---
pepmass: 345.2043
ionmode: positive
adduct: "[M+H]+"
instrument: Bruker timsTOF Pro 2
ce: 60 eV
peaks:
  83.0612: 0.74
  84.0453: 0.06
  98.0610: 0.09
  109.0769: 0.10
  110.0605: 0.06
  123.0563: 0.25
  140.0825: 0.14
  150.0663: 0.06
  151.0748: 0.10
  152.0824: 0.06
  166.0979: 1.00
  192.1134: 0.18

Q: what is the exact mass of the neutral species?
344.1961
Identify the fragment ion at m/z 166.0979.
C8H12N3O+
What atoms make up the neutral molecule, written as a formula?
C17H24N6O2
How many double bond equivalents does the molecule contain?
9
Present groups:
amide; methoxy; aniline nitrogen; piperazine; pyrazole; pyrimidine
So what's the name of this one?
1-[4-(4-methoxy-6-methylpyrimidin-2-yl)piperazin-1-yl]-3-(4-methyl-1H-pyrazol-1-yl)propan-1-one
Q: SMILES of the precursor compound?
Cc1cc(OC)nc(N2CCN(C(=O)CCn3cc(C)cn3)CC2)n1
